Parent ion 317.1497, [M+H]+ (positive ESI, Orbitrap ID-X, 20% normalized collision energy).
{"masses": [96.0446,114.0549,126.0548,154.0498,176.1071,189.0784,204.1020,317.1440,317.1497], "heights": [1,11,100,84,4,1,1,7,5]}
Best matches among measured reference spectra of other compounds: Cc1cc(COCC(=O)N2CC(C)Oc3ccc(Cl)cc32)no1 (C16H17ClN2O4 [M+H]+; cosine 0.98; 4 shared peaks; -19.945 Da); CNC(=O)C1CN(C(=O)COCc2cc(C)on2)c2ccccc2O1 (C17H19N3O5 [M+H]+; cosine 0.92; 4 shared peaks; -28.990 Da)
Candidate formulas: C17H20N2O4 (+0.4 ppm), C10H26ClN4O3P (-2.2 ppm), C13H24F3O3P (+2.9 ppm), C20H19F3 (-4.6 ppm), C14H27ClF2OS (-4.7 ppm); 23 CHNOPSFCl formulas within 5 ppm
Chemical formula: C17H20N2O4
The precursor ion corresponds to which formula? C17H21N2O4+
Resolved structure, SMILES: COc1cccc2c1N(C(=O)COCc1cc(C)on1)CCC2
